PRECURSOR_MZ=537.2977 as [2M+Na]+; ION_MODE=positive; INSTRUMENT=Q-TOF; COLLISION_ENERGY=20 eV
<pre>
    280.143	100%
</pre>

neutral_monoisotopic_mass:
257.1540
Anyone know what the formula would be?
C12H20FN3O2
